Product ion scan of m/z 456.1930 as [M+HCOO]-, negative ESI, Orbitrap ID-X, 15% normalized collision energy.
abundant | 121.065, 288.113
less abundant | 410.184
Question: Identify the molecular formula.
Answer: C26H25N3O2
Question: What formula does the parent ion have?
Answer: C27H26N3O4-
Question: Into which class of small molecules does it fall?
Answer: Organoheterocyclic compounds > Quinolines and derivatives > Aminoquinolines and derivatives
Question: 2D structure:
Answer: CCc1ccc(OCc2ccccc2C(=O)Nc2ccc3nc(C)cc(N)c3c2)cc1
